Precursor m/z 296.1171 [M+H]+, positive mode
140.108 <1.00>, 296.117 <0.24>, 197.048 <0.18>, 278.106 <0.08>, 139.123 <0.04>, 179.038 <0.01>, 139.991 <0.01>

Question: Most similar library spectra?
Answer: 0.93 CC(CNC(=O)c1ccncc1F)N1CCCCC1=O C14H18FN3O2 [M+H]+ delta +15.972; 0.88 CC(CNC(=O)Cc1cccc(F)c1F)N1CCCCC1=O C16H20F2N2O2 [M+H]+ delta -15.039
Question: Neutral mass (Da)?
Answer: 295.1088
Question: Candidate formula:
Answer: C14H18ClN3O2
Question: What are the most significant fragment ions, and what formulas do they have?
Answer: 278.106 C14H17ClN3O+; 197.048 C9H10ClN2O+; 140.108 C8H14NO+
Question: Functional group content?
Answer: amide; lactam; pyridine; aryl chloride
Question: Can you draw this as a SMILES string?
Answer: CC(CNC(=O)c1ccc(Cl)cn1)N1CCCCC1=O
Question: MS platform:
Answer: Bruker timsTOF Pro 2
Question: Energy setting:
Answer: 20 eV
